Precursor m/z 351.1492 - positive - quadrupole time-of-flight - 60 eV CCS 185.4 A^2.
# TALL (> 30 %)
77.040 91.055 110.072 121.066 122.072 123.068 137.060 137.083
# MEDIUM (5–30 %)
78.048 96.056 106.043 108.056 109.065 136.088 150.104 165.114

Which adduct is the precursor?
[M+H]+
Elemental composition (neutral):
C16H22N4O3S
Canonical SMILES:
COc1ccc(S(=O)(=O)NCc2nnc(C3CCC3)n2C)c(C)c1
Compound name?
N-[(5-cyclobutyl-4-methyl-4H-1,2,4-triazol-3-yl)methyl]-4-methoxy-2-methylbenzene-1-sulfonamide
